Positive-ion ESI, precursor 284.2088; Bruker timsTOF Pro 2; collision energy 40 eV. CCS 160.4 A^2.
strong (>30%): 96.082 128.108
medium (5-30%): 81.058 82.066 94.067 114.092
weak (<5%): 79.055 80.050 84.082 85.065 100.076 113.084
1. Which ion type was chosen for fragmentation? [M+H]+
2. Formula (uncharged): C13H25N5O2
3. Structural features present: methoxy; tertiary amine; pyrrolidine
4. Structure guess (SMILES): COC1CC(CN(C)Cc2nc(N(C)C)no2)N(C)C1
